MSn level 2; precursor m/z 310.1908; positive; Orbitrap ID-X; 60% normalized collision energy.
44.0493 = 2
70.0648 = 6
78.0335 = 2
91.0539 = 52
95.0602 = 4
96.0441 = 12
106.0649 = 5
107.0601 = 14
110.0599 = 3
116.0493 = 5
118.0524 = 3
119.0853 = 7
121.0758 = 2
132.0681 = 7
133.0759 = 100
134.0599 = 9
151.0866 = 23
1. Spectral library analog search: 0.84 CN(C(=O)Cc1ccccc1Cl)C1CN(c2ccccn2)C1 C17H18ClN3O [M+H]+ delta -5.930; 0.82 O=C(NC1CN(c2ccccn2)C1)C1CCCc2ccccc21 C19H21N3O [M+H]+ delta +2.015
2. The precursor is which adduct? [M+H]+
3. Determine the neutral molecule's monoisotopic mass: 309.1841
4. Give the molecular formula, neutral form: C19H23N3O
5. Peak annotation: 151.0866 C8H11N2O+; 133.0759 C8H9N2+; 91.0539 C7H7+
6. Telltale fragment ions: 91.0539 = benzyl/tropylium
7. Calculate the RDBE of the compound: 10
8. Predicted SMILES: CCC(C(=O)N(C)C1CN(c2ccccn2)C1)c1ccccc1
